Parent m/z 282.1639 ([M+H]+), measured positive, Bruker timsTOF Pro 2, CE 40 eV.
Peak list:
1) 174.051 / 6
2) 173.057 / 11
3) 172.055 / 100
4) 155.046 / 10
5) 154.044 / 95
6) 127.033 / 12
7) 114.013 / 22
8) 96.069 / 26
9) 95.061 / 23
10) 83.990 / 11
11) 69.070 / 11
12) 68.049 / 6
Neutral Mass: 281.1562
Fragments: 172.055 C6H10N3OS+; 154.044 C6H8N3S+; 114.013 C3H4N3S+; 69.070 C5H9+
Formula: C14H23N3OS
Name: {5-[(cycloheptylmethyl)sulfanyl]-4-cyclopropyl-4H-1,2,4-triazol-3-yl}methanol
Smiles: OCc1nnc(SCC2CCCCCC2)n1C1CC1
